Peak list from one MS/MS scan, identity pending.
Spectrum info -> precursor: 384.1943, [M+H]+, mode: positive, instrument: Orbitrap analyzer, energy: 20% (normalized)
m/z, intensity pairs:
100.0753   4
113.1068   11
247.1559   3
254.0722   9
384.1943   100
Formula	C19H22FN7O
Groups	amide; nitrile; pyridine; pyrrolidine; pyrimidine; aryl fluoride
Smiles	Cc1nc(C(=O)N(C)C)nc(N2CCC(Nc3ncc(C#N)cc3F)C2)c1C
